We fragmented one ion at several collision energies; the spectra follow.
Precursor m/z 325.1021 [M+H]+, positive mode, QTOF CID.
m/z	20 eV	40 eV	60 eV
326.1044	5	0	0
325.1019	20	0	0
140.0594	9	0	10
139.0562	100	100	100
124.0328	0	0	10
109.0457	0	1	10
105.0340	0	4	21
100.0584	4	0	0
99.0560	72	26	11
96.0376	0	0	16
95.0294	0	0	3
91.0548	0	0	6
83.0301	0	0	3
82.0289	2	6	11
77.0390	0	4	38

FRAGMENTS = 139.0562 C8H8FO+; 105.0340 C7H5O+; 99.0560 C4H7N2O+; 96.0376 C6H5F+; 82.0289 C4H4NO+; 77.0390 C6H5+
FORMULA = C15H17FN2O3S
SMILES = C(=O)(Nc1cc(C)no1)C(C)SCc1ccc(OC)c(F)c1
NAME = 2-{[(3-fluoro-4-methoxyphenyl)methyl]sulfanyl}-N-(3-methyl-1,2-oxazol-5-yl)propanamide
